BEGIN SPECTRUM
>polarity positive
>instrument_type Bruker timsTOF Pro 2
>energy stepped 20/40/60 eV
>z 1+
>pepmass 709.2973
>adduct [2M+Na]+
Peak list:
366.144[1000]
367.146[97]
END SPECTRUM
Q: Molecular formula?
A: C18H21N3O4
Q: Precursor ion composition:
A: C36H42N6NaO8+
